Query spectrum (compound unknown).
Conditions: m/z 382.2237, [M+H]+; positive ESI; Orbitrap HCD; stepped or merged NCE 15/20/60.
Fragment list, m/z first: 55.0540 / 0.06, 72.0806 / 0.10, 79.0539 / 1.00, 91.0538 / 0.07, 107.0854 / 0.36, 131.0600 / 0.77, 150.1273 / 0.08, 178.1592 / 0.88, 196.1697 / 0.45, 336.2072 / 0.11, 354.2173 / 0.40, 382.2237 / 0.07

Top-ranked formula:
C21H27N5O2
Structure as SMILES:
CC1(C)CN(C(=O)Cc2ccc(-n3cnnn3)cc2)CC2(CC3CCC2C3)O1
